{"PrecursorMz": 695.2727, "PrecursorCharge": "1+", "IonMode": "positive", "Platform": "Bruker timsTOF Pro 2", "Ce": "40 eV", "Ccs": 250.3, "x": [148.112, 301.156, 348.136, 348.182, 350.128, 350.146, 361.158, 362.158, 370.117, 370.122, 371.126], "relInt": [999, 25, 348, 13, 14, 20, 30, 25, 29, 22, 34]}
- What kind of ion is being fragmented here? [2M+H]+
- Determine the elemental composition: C17H21N3O3S
- Which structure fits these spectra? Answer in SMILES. CC(Nc1cc(C)ccc1C)C(=O)Nc1cccc(S(N)(=O)=O)c1
